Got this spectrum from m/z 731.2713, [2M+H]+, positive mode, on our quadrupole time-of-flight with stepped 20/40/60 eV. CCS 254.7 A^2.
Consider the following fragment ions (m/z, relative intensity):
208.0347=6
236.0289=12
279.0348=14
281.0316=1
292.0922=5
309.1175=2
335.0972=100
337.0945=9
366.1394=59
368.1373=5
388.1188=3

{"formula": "C16H20FN5O2S", "smiles": "CNC(=O)NC(=O)CSc1nnc(-c2ccccc2F)n1CC(C)C"}
